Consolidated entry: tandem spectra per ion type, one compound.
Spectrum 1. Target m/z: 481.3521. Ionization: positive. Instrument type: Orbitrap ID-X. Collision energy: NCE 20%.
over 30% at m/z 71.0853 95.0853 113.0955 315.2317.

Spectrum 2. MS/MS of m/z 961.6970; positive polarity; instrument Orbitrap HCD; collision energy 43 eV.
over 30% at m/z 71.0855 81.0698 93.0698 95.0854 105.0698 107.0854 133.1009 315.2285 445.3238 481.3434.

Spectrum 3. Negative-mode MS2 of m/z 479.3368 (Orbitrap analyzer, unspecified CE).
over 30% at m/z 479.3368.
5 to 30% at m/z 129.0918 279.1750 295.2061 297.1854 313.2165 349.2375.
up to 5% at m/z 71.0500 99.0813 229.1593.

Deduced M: 480.3448 from 481.3521 as [M+H]+; 480.3449 from 961.6970 as [2M+H]+; 480.3441 from 479.3368 as [M-H]-.
Formula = C28H48O6
Fragments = from the [M+H]+ precursor, 315.2317 C21H31O2+, 113.0955 C7H13O+, 95.0853 C7H11+, 71.0853 C5H11+
Smiles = C1(O)CC2(C)C(CC1O)C(=O)OCC1C2CCC2(C)C(C(C)C(O)C(O)C(C)C(C)C)CCC12
